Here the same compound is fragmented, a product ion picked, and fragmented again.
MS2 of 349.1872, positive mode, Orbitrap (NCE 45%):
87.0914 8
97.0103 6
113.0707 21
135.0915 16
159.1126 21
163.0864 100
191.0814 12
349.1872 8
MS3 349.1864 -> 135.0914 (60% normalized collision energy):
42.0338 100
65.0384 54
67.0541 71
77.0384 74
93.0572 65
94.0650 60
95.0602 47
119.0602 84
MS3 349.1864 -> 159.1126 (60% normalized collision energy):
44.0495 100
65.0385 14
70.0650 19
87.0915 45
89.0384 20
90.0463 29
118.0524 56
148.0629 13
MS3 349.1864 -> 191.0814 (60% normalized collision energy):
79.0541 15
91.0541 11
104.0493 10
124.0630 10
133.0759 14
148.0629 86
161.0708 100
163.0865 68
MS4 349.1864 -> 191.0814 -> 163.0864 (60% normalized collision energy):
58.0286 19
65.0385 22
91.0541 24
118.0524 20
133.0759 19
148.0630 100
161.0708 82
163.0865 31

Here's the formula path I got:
C17H25N4O4+ -(C9H14N2O4)-> C8H11N2+
C17H25N4O4+ -(C10H10N2O2)-> C7H15N2O2+
C17H25N4O4+ -(C7H14N2O2)-> C10H11N2O2+ -(CO)-> C9H11N2O+
{"adduct": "[M+H]+", "formula": "C17H24N4O4", "smiles": "CCOC(=O)N1CCN(C(=O)C2CCc3nn(C)c(=O)cc3C2)CC1"}
